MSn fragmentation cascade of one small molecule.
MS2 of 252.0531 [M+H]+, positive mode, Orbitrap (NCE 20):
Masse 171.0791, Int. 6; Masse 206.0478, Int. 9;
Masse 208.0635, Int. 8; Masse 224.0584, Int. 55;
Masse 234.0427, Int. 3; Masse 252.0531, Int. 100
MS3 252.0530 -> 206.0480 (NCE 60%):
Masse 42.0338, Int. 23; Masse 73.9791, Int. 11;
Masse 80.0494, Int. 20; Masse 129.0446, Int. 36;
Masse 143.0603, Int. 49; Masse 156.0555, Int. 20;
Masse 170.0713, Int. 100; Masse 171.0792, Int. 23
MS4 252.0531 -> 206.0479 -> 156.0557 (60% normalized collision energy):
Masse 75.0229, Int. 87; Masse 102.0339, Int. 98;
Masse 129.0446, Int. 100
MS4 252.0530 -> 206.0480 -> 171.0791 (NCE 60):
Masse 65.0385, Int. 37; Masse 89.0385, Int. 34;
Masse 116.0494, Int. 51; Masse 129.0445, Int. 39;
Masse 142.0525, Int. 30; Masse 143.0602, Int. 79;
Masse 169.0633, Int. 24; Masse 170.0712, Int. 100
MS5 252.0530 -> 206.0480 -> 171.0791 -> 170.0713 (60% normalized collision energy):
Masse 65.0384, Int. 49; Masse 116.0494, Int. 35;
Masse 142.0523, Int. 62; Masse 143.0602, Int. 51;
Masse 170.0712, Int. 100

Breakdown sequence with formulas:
C11H11ClN3O2+ -(CH2O2)-> C10H9ClN3+ -(CH3Cl)-> C9H6N3+
C11H11ClN3O2+ -(CH2O2)-> C10H9ClN3+ -(Cl)-> C10H9N3+ -(H)-> C10H8N3+
Q: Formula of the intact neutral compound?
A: C11H10ClN3O2
Q: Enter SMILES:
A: Cc1cc(C)n(-c2ccc(Cl)c(C(=O)O)n2)n1
